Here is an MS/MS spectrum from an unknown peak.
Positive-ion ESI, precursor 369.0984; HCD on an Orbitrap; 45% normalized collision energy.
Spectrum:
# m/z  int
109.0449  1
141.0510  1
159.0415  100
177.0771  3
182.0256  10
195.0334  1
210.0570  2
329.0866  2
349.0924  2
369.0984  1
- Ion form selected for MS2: [M+H]+
- Top-ranked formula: C16H15F3N4OS
- Please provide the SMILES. CCCc1cc(=O)nc2[nH]nc(SCc3cccc(C(F)(F)F)c3)n12
